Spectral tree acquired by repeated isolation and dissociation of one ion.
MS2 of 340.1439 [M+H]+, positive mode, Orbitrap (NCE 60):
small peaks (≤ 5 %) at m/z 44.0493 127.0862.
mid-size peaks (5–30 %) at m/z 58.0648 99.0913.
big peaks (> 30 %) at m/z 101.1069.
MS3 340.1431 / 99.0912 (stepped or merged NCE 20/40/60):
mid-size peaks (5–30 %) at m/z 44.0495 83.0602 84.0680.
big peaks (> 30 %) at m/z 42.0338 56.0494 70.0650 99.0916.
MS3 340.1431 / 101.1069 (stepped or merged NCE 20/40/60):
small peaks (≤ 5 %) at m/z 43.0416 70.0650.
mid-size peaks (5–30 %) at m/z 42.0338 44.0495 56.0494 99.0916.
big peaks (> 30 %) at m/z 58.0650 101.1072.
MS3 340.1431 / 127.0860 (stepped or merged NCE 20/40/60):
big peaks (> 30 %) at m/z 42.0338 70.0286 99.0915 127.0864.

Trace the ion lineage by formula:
C14H22N5O3S+, minus C9H11N3O3S gives C5H11N2+
C14H22N5O3S+, minus C9H9N3O3S gives C5H13N2+
C14H22N5O3S+, minus C8H11N3O2S gives C6H11N2O+
Chemical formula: C14H21N5O3S. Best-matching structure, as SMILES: CN1CCN(C(=O)Nc2ccc3c(c2)N(C)S(=O)(=O)N3C)CC1.
